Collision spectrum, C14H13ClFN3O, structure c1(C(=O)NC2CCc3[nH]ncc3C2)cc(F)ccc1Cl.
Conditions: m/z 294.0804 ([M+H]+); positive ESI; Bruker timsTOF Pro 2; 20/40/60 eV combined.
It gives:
intense [above 30% of base peak]	121.077; 294.081; 156.986
moderate [5-30%]	94.066; 128.991; 77.039
faint [below 5%]	80.050; 174.012; 104.050; 106.053; 93.058; 108.984
